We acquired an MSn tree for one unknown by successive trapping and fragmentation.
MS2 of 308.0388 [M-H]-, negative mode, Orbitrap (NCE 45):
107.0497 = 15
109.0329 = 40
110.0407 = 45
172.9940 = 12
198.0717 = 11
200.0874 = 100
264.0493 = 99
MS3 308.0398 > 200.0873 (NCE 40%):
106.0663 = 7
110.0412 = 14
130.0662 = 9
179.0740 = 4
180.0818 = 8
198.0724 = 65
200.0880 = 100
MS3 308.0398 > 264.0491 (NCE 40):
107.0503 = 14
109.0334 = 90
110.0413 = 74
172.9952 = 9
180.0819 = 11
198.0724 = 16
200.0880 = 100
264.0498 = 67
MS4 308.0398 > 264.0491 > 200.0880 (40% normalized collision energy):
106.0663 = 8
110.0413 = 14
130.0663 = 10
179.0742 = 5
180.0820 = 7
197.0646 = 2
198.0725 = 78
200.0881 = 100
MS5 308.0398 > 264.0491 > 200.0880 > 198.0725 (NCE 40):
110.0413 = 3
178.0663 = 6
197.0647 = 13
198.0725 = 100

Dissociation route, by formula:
C14H11FNO4S- -(CO2)-> C13H11FNO2S-
{"formula": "C14H12FNO4S", "smiles": "S(=O)(=O)(Nc1ccc(C(=O)O)c(F)c1)c1cccc(C)c1"}
